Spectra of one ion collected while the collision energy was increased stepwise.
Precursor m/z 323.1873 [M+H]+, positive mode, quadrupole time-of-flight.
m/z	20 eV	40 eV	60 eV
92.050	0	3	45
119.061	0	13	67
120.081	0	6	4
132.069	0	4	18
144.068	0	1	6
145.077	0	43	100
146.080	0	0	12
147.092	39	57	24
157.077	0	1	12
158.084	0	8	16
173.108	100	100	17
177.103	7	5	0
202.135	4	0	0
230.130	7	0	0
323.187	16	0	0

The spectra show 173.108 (C11H13N2+) as the strongest signal at low energy, with 145.077 (C9H9N2+) taking its place at high energy.
1. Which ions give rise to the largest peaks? 173.108 C11H13N2+; 158.084 C10H10N2+; 157.077 C10H9N2+; 147.092 C9H11N2+; 145.077 C9H9N2+; 132.069 C8H8N2+; 119.061 C7H7N2+; 92.050 C6H6N+
2. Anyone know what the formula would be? C19H22N4O
3. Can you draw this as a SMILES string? CCn1c(C(C)NCC(=O)Nc2ccccc2)nc2ccccc21
